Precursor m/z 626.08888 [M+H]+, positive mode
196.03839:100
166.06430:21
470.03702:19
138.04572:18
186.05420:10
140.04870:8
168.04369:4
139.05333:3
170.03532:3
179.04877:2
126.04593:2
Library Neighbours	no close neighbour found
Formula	C26H17ClF9N3O3
Rdbe	15
Class	Naphthalenes / Naphthalenecarboxylic acids and derivatives
Smiles	O=C(CNC(=O)c1ccc(C2=NOC(c3cc(Cl)cc(C(F)(F)F)c3)(C(F)(F)F)C2)c2ccccc12)NCC(F)(F)F
Name	Afoxolaner
Instrument	Orbitrap ID-X
Collision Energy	stepped or merged NCE 15/20/60
